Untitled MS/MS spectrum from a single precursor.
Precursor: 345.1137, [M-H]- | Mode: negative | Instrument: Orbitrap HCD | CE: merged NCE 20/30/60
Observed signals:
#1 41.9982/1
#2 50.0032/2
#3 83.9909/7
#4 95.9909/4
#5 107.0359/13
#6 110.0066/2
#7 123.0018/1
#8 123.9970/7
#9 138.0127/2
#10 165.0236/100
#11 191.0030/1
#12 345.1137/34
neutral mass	346.1212
precursor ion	C15H17N6O2S-
fragments	165.0236 C6H5N4S-; 107.0359 C4H3N4-; 83.9909 C3H2NS-
formula	C15H18N6O2S
rdbe	10
groups	lactam; urea; pyrazole; thiazole
smiles	O=C1CCC(NC(=O)Nc2cn[nH]c2-c2nccs2)C2(CCC2)N1
